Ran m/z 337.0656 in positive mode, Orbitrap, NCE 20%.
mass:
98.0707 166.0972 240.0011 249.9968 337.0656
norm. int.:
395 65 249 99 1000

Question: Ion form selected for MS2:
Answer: [M+H]+
Question: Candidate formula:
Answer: C14H17BrN4O
Question: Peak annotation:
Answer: 240.0011 C10H11BrNO+, 166.0972 C8H12N3O+, 98.0707 C4H8N3+
Question: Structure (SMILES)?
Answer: Cc1nc(C)n(CC(C)C(=O)Nc2ccc(Br)cc2)n1
